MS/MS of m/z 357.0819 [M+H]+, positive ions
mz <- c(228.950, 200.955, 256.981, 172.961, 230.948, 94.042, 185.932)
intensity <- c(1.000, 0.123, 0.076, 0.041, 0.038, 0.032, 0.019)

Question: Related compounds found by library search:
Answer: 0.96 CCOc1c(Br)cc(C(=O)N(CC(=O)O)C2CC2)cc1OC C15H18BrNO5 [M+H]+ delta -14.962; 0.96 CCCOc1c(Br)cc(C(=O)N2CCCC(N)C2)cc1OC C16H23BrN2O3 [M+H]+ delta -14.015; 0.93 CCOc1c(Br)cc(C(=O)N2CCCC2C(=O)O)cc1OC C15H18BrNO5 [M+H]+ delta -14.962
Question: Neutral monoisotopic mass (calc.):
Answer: 356.0736
Question: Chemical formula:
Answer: C15H21BrN2O3
Question: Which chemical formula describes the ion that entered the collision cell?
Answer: C15H22BrN2O3+
Question: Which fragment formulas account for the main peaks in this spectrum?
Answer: 256.981 C10H10BrO3+, 228.950 C8H6BrO3+, 200.955 C7H6BrO2+
Question: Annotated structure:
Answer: C(=O)(c1cc(Br)c(OCC)c(OC)c1)N1CCC(N)CC1
Question: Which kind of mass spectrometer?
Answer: Bruker timsTOF Pro 2
Question: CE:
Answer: 40 eV
Question: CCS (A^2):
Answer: 178.0
